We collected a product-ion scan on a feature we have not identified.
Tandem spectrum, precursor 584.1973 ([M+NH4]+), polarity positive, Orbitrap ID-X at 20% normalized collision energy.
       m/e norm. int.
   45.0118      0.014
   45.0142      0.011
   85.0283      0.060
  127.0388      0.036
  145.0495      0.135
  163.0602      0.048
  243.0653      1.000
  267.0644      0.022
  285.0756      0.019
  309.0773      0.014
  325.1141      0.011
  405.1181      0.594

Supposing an [M+NH4]+ ion, M works out to 584.1973 - 18.0338 = 566.1635 Da.
Filtering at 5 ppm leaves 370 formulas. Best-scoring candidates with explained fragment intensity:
C28H27FN4O6S -0.1 ppm, 99%
C26H30O14 -0.1 ppm, 97%
C19H29F2N8O6PS -0.3 ppm, 99%
Parsimony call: C26H30O14 (-0.1 ppm, RDBE 12) beats C28H27FN4O6S, which covers the fragments equally but needs more heteroatom kinds.
Fragment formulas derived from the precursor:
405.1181 C20H21O9+, loss of C6H13NO5
243.0653 C14H11O4+, loss of C12H23NO10
163.0602 C6H11O5+, loss of C20H23NO9
145.0495 C6H9O4+, loss of C20H25NO10
127.0388 C6H7O3+, loss of C20H27NO11
85.0283 C4H5O2+, loss of C22H29NO12
How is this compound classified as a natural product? Shikimates and Phenylpropanoids / Isoflavonoids / 2-arylbenzofurans
Known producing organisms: Morus alba
Top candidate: Mulberroside F, C26H30O14, SMILES OCC1OC(Oc2cc(O)cc(-c3cc4ccc(OC5OC(CO)C(O)C(O)C5O)cc4o3)c2)C(O)C(O)C1O
